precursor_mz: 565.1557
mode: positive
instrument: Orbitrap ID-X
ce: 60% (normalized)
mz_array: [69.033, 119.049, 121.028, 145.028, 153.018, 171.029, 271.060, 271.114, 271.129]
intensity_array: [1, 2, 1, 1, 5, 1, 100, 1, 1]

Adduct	[M+H]+
Formula	C26H28O14
Fragments	271.060 C15H11O5+, 153.018 C7H5O4+
Diagnostic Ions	153.018 = flavonoid A-ring RDA ion (1,3A+)
Rdbe	13
Smiles	c1cc(O)ccc1-c1cc(=O)c2c(O)cc(OC3OC(CO)C(O)C(O)C3OC3OCC(O)(CO)C3O)cc2o1
Name	apiin
Reported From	Petroselinum crispum, Linum salsoloides, Limonium axillare and 2 more
